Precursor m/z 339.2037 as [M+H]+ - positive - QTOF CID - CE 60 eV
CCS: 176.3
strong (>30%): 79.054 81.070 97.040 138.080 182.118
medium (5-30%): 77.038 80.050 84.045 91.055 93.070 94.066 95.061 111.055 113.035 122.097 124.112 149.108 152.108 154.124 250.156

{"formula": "C16H26N4O4", "precursor_ion": "C16H27N4O4+", "rdbe": "6", "smiles": "Cc1nn(CC(=O)N2CC3(CCCC3)OCC2CN(C)C)c(=O)o1"}
